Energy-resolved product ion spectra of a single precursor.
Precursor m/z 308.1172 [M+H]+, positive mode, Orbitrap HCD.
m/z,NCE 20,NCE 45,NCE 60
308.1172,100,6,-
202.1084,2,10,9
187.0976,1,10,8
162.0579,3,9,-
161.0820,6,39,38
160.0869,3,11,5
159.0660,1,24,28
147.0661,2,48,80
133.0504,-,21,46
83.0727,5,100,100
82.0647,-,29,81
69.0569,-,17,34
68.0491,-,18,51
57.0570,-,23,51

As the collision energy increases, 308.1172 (C13H18N5O2S+) gives way to 83.0727 (C5H9N+) as the dominant ion.
{"fragments": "202.1084 C10H12N5+; 161.0820 C8H9N4+; 160.0869 C9H10N3+; 159.0660 C8H7N4+; 147.0661 C7H7N4+; 133.0504 C6H5N4+; 83.0727 C5H9N+; 82.0647 C5H8N+", "formula": "C13H17N5O2S", "smiles": "N#Cc1nccnc1N1CCCN(S(=O)(=O)C2CC2)CC1"}
